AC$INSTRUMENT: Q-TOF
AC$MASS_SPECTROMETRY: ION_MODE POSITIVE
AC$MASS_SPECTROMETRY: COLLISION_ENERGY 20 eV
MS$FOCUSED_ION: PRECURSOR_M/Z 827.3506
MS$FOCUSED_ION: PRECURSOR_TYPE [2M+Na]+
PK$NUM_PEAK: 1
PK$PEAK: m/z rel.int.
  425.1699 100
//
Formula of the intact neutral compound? C22H22N6O2. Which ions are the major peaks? 425.1699 C22H22N6NaO2+.
